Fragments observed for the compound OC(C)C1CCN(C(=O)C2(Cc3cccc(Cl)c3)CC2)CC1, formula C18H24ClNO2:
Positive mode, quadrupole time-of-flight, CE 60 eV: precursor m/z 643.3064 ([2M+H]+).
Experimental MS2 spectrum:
strong (>30%): 193.0421 [C11H10ClO+] 165.0470 [C10H10Cl+] 322.1570 [C18H25ClNO2+]
medium (5-30%): 130.0779 [C10H10+] 112.1123 [C7H14N+] 156.1025 [C8H14NO2+] 129.0702 [C10H9+] 125.0158 [C7H6Cl+] 304.1469 [C18H23ClNO+]
weak (<5%): 294.1637 [C17H25ClNO+] 151.0319 [C9H8Cl+]
CCS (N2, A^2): 246.1
